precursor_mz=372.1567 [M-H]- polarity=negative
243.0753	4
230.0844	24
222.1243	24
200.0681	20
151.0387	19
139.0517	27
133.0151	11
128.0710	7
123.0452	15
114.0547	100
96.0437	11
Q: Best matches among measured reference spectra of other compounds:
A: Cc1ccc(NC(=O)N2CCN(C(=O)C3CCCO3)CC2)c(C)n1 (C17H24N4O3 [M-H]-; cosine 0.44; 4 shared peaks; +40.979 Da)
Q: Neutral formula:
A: C19H23N3O5
Q: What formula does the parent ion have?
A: C19H22N3O5-
Q: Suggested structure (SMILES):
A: COc1ccc(C(=O)N2CCCCC2c2nnc(C3CCCO3)o2)c(O)c1
Q: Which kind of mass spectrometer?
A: Bruker timsTOF Pro 2
Q: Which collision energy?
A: 40 eV
Q: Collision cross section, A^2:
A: 197.8
